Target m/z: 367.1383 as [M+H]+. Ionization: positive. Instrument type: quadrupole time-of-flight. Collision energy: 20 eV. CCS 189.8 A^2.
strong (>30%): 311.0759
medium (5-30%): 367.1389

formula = C17H17F3N4O2
fragments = 311.0759 C13H10F3N4O2+
neutral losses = C4H8 (butene) to 311.0759
name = 1-tert-butyl-N-(2-methyl-1,3-benzoxazol-5-yl)-5-(trifluoromethyl)-1H-pyrazole-4-carboxamide
smiles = Cc1nc2cc(NC(=O)c3cnn(C(C)(C)C)c3C(F)(F)F)ccc2o1
